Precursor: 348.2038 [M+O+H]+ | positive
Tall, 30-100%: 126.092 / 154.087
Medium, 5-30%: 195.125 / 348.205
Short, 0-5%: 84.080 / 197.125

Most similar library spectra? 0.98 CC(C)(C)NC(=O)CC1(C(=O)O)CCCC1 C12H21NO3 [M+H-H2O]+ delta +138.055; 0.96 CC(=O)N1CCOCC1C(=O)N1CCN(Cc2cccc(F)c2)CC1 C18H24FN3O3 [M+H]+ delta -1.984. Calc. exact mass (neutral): 331.2008. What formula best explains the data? C17H25N5O2. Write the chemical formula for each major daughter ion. 154.087 C8H12NO2+, 126.092 C7H12NO+, 84.080 C5H10N+. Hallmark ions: 84.080 = tetrahydropyridinium (piperidine type). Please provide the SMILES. CC(=O)N1CCCCC1C(=O)N1CCc2nnc(N(C)C)cc2C1. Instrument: Bruker timsTOF Pro 2. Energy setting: 20 eV. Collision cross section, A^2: 186.2.
